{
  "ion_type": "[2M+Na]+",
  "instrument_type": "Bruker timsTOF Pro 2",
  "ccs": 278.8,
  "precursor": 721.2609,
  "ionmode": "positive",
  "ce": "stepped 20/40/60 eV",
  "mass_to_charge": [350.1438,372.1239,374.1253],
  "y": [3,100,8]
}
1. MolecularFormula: C18H23NO4S
2. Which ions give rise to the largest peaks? 372.1239 C18H23NNaO4S+
